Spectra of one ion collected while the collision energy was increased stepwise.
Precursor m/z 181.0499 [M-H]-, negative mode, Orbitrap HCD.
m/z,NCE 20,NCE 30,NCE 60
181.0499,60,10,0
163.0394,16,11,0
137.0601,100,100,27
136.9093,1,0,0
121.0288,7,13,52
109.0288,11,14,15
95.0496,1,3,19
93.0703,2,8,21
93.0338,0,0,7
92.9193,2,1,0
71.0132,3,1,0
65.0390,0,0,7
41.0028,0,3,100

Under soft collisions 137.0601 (C8H9O2-) leads; under hard collisions 41.0028 (C2HO-) leads.
Formula: C9H10O4
Class: Phenylpropanoic acids
Smiles: O=C(O)CCc1ccc(O)cc1O
